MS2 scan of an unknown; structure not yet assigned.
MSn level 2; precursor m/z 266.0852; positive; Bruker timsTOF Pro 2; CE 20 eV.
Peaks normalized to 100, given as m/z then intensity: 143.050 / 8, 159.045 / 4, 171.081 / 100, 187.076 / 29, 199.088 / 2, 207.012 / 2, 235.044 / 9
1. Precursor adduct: [M+H]+
2. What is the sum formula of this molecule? C13H15NO3S
3. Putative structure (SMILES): c1(OCC)ccc2cc(S(=O)(=O)NC)ccc2c1
4. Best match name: 6-ethoxy-N-methylnaphthalene-2-sulfonamide
